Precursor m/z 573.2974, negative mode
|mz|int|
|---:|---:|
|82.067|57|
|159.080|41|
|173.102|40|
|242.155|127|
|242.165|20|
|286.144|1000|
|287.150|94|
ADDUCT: [2M-H]-
FORMULA: C17H21NO3
GROUPS: carboxylic acid; tertiary amine; benzene ring; furan
SMILES: C1CC1C(C(=O)O)N(C)Cc1oc2c(C)cccc2c1C
INSTRUMENT: Bruker timsTOF Pro 2
COLLISION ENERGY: stepped 20/40/60 eV
CCS: 244.5
